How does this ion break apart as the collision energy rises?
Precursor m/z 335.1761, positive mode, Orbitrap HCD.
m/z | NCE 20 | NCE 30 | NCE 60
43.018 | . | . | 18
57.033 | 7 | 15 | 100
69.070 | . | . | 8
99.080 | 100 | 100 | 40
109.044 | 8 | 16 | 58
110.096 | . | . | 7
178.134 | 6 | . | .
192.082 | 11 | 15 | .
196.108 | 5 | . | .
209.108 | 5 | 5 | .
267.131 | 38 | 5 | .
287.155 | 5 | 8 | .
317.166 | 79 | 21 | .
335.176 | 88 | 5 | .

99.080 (C6H11O+) rules the low-energy spectrum, and 57.033 (C3H5O+) rules the high-energy one.
adduct: [M+H]+
fragments: 317.166 C18H22FN2O2+, 192.082 C11H11FNO+, 109.044 C7H6F+, 99.080 C6H11O+, 57.033 C3H5O+, 43.018 C2H3O+
formula: C18H23FN2O3
smiles: CC1(C(=O)NC2CCN(Cc3ccc(F)cc3)C2=O)CCCOC1
